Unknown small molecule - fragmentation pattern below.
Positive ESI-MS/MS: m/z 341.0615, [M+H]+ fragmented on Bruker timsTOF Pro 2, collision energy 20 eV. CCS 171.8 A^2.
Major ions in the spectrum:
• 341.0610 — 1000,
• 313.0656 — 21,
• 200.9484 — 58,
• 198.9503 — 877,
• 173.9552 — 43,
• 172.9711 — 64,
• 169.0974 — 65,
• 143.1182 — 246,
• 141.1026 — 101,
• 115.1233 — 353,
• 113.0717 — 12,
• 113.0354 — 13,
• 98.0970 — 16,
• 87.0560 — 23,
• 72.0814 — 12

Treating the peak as [M+H]+ leaves a neutral of 341.0615 - 1.0073 = 340.0542 Da.
Allowing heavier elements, C13H17BrN4O2 fits at +2.2 ppm (RDBE 7).
Formulas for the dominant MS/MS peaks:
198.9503 C6H4BrN2O+, loss of C7H14N2O
172.9711 C5H6BrN2+, loss of C8H12N2O2
169.0974 C8H13N2O2+, loss of C5H5BrN2
143.1182 C7H15N2O+, loss of C6H3BrN2O
141.1026 C7H13N2O+, loss of C6H5BrN2O
115.1233 C6H15N2+, loss of C7H3BrN2O2
Assign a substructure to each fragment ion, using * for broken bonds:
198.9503 *C(=O)Nc1ccncc1Br
172.9711 *Nc1ccncc1Br
169.0974 *C(=O)N1CCNC(=O)C1C(C)C
143.1182 *N1CCNC(=O)C1C(C)C
So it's CC(C)C1C(=O)NCCN1C(=O)Nc1ccncc1Br, which fits C13H17BrN4O2.
